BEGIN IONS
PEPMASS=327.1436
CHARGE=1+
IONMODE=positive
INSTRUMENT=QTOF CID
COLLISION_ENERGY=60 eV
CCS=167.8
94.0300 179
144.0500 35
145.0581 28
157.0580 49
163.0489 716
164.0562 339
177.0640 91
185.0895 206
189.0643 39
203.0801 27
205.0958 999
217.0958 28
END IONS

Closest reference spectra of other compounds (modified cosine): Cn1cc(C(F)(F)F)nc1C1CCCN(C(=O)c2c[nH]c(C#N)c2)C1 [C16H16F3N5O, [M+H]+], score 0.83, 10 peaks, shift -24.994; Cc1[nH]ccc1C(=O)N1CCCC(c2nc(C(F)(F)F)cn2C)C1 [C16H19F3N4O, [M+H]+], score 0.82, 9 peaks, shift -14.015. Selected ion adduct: [M+H]+. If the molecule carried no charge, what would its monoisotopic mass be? 326.1354. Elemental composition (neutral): C15H17F3N4O. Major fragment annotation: 205.0958 C9H12F3N2+, 177.0640 C7H8F3N2+, 164.0562 C6H7F3N2+, 163.0489 C6H6F3N2+, 94.0300 C5H4NO+. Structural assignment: Cn1cc(C(F)(F)F)nc1C1CCCN(C(=O)c2ccc[nH]2)C1.
